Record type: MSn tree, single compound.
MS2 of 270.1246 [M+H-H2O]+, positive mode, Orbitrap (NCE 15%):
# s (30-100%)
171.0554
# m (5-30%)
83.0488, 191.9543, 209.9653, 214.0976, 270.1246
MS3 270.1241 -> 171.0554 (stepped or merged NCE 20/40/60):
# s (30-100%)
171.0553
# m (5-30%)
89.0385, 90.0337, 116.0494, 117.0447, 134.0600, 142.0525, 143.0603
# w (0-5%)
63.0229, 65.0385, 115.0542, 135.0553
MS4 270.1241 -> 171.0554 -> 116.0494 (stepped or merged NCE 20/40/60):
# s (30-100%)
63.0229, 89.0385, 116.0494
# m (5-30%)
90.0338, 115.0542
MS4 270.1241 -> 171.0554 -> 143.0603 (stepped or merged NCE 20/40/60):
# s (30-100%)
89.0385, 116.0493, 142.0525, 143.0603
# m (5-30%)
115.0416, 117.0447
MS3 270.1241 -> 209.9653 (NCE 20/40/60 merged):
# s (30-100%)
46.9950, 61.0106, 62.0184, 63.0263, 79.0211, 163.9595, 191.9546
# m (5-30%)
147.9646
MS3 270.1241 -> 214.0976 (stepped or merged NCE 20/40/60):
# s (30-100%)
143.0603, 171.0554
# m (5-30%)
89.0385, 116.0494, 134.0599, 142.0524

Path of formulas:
C15H16N3O2+ -(C5H9NO)-> C10H7N2O+ -(C2HNO)-> C8H6N+
C15H16N3O2+ -(C5H9NO)-> C10H7N2O+ -(CO)-> C9H7N2+
C15H16N3O2+ -(C3H4O)-> C12H12N3O+
Provide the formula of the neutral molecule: C15H17N3O3. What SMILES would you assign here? CC(NC(=O)c1ccc(-n2cccn2)cc1)C(C)C(=O)O.
